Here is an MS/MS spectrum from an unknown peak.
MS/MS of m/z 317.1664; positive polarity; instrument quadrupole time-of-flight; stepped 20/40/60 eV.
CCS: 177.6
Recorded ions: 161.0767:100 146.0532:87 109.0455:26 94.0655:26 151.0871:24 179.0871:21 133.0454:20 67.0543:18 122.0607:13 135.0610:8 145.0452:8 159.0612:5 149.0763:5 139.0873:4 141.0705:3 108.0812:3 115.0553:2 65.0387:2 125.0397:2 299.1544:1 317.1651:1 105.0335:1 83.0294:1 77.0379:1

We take [M+H]+, so the intact neutral weighs 317.1664 - 1.0073 = 316.1591 Da.
Mass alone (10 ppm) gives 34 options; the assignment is C18H21FN2O2, error +1.3 ppm, RDBE 9.
Main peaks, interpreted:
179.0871 C11H12FO+, loss of C7H10N2O
161.0767 C11H10F+, loss of C7H12N2O2
151.0871 C8H11N2O+, loss of C10H11FO
146.0532 C10H7F+, loss of C8H15N2O2
135.0610 C9H8F+, loss of C9H14N2O2
133.0454 C9H6F+, loss of C9H16N2O2
109.0455 C7H6F+, loss of C11H16N2O2; fluorobenzyl
94.0655 C6H8N+, loss of C12H14FNO2
67.0543 C5H7+, loss of C13H15FN2O2
Candidate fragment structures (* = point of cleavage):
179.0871 *CC1CCOC1c1ccc(F)cc1
151.0871 *CNC(=O)C1(C#N)CCCC1
109.0455 *C(*)c1ccc(F)cc1
94.0655 *C1(C#N)CCCC1
Solution: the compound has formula C18H21FN2O2 and SMILES c1cc(C2OCCC2CNC(=O)C2(C#N)CCCC2)ccc1F.
